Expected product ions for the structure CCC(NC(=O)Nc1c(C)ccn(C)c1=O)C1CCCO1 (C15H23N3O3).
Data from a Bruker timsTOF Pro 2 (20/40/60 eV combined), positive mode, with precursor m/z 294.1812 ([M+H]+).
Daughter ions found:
major [>30%]: 139.0879 [C7H11N2O+], 165.0671 [C8H9N2O2+] | moderate [5-30%]: 109.0770 [C6H9N2+], 124.0642 [C6H8N2O+], 130.1236 [C7H16NO+], 137.0721 [C7H9N2O+] | minor [<5%]: 82.0660 [C5H8N+], 94.0660 [C6H8N+], 95.0621 [C5H7N2+], 96.0688 [C5H8N2+], 113.0969 [C7H13O+]
